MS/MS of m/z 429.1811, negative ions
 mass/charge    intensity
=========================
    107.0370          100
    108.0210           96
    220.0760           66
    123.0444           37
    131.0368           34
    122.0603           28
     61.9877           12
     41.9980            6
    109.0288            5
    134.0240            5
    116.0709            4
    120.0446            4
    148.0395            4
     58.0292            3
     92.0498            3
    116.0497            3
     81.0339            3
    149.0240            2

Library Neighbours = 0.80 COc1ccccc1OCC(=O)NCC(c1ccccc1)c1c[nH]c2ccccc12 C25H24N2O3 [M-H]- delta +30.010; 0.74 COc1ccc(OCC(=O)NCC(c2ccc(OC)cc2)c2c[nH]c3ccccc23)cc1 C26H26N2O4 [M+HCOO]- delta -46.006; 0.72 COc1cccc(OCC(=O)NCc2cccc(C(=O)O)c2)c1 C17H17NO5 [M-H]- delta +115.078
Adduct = [M-H]-
Candidate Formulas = C18H27F5N2O4 (-1.7 ppm), C26H26N2O4 (-2.0 ppm), C25H29F2O2P (+2.4 ppm); 74 CHNOPSFCl formulas within 5 ppm
Formula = C26H26N2O4
Fragments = 220.0760 C15H10NO-, 131.0368 C8H5NO-, 123.0444 C7H7O2-, 122.0603 C7H8NO-, 108.0210 C6H4O2-
Rdbe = 15
Groups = amide; methoxy; benzene ring; indole
Smiles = c1(C(CNC(=O)COc2ccccc2OC)c2c[nH]c3ccccc23)ccc(OC)cc1
Instrument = Orbitrap ID-X
Collision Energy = NCE 60%
